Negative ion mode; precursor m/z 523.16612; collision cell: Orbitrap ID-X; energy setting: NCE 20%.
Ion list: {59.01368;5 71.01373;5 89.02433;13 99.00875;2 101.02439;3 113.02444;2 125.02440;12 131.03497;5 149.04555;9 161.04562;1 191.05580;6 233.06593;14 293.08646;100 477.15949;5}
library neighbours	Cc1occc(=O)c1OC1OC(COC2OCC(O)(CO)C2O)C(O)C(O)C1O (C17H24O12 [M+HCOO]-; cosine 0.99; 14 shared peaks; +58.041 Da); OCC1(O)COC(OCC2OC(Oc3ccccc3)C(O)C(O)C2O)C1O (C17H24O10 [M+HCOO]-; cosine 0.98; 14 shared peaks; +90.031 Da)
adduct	[M+HCOO]-
candidate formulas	C20H29F2N2O7P (-0.3 ppm), C17H25ClF6N6O (-0.7 ppm), C16H30Cl2F2N6O4 (+1.2 ppm), C20H30O13 (-1.5 ppm), C17H31FO14 (-3.9 ppm); 164 CHNOPSFCl formulas within 5 ppm
formula	C20H30O13
diagnostic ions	59.01368 = acetate or sugar cross-ring ion
smiles	COc1cc(OC2OC(COC3OCC(O)C(O)C3O)C(O)C(O)C2O)cc(OC)c1OC
